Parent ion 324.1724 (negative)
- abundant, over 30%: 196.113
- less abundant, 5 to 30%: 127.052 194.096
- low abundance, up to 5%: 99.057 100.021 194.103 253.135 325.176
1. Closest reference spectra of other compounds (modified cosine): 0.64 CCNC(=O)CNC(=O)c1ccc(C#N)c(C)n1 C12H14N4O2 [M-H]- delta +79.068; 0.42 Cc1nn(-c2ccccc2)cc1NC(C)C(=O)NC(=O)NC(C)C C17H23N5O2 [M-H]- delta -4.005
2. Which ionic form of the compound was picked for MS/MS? [M-H]-
3. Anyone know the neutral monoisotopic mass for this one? 325.1790
4. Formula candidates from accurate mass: C13H29Cl2N5 (-1.0 ppm), C10H25FN7O2P (+1.7 ppm), C19H23N3O2 (+2.0 ppm), C17H28NO3P (-3.1 ppm), C16H24F5N (-9.9 ppm); 27 CHNOPSFCl formulas within 10 ppm
5. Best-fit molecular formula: C19H23N3O2
6. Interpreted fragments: 196.113 C14H14N-, 194.096 C14H12N-, 127.052 C5H7N2O2-
7. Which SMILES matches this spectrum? CCNC(=O)CNC(=O)c1c2c(nc3ccc(C)cc13)CCCC2
8. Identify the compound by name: N-ethyl-2-[(7-methyl-1,2,3,4-tetrahydroacridin-9-yl)formamido]acetamide
9. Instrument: Bruker timsTOF Pro 2
10. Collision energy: 40 eV
11. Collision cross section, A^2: 184.8
